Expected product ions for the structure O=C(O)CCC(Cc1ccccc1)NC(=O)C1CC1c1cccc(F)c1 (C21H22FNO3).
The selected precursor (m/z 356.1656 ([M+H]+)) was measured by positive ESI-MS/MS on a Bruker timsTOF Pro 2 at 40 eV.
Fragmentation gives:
Large, >30%: 117.071, 135.062, 145.046, 163.057 | Medium, 5-30%: 91.055, 109.046, 115.055, 133.046, 176.108 | Small, <5%: 125.040, 131.087, 159.082, 194.118
Ion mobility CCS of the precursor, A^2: 186.9
